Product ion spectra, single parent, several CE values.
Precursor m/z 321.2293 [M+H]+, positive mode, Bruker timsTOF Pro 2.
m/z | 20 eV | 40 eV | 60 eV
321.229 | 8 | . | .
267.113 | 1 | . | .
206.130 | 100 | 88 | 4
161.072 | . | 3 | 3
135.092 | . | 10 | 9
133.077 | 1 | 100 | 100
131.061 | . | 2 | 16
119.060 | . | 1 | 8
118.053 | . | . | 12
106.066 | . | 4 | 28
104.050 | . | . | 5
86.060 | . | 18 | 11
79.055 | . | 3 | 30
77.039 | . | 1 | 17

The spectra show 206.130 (C11H16N3O+) as the strongest signal at low energy, with 133.077 (C8H9N2+) taking its place at high energy.
{"fragments": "206.130 C11H16N3O+; 133.077 C8H9N2+; 131.061 C8H7N2+; 118.053 C7H6N2+; 106.066 C7H8N+; 86.060 C4H8NO+; 79.055 C6H7+", "formula": "C17H28N4O2", "smiles": "CCC(CC)C(=O)NC1CCCc2cn(CC(=O)N(C)C)nc21", "name": "N-{2-[(dimethylcarbamoyl)methyl]-4,5,6,7-tetrahydro-2H-indazol-7-yl}-2-ethylbutanamide"}
